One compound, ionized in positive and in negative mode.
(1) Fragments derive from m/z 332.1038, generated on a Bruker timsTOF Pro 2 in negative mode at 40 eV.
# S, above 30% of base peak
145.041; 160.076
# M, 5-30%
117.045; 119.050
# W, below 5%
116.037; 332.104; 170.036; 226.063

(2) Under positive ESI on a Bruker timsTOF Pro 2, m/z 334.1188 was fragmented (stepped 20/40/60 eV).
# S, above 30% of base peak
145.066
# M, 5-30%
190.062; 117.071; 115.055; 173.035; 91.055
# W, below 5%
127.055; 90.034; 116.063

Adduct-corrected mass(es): 333.1111 from 332.1038 as [M-H]-, 333.1115 from 334.1188 as [M+H]+.
1. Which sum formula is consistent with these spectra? C19H15N3O3
2. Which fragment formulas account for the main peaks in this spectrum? from the [M+H]+ precursor, 190.062 C9H8N3O2+; 173.035 C9H5N2O2+; 145.066 C10H9O+; 117.071 C9H9+; 115.055 C9H7+
3. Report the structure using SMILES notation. CC(NC(=O)c1n[nH]c2ccccc2c1=O)c1cc2ccccc2o1
4. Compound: N-[(1S)-1-(1-benzofuran-2-yl)ethyl]-4-oxo-1,4-dihydrocinnoline-3-carboxamide
